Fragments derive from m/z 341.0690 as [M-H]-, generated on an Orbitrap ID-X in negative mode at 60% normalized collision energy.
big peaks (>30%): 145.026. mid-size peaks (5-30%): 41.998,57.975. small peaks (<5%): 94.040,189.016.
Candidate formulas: C14H13F3N4OS (+0.2 ppm), C19H10N4O3 (+2.9 ppm), C12H20Cl2F4O2 (-4.0 ppm); 52 CHNOPSFCl formulas within 5 ppm. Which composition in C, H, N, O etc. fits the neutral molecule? C14H13F3N4OS. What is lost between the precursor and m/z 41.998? C13H12F3N3S. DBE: 9. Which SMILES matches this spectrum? Cc1nnc(N2CC(NC(=O)c3ccccc3C(F)(F)F)C2)s1.
